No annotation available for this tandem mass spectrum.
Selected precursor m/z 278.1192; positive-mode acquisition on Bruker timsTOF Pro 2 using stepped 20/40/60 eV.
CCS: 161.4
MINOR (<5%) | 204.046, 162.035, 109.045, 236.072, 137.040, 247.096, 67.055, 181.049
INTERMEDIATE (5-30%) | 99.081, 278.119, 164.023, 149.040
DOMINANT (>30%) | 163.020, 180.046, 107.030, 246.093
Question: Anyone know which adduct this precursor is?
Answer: [M+H]+
Question: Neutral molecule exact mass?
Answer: 277.1114
Question: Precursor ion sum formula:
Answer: C15H17FNO3+
Question: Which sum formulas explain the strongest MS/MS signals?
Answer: 246.093 C14H13FNO2+; 180.046 C9H7FNO2+; 163.020 C9H4FO2+; 107.030 C7H4F+; 99.081 C6H11O+
Question: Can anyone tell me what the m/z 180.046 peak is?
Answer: C9H7FNO2+
Question: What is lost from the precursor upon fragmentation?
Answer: CH4O (methanol) to 246.093
Question: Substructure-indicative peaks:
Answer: 109.045 = fluorobenzyl
Question: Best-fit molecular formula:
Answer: C15H16FNO3
Question: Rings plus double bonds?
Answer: 8
Question: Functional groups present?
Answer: amide, methoxy, benzene ring, furan, aryl fluoride
Question: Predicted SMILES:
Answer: COCC(NC(=O)c1cc2cc(F)ccc2o1)C1CC1
